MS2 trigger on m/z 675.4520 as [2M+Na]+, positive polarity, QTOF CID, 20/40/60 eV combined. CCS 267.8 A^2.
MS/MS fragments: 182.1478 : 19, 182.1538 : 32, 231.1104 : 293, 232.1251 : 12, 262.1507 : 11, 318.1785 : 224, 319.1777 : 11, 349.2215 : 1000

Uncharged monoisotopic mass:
326.2318
Which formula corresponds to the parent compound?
C16H30N4O3
Give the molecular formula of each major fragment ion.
349.2215 C16H30N4NaO3+; 318.1785 C15H25N3NaO3+; 231.1104 C11H16N2NaO2+
What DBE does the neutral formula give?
4
Give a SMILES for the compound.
CNC(=O)NC(=O)C(C)NCC1(N2CCOCC2)CCCCC1
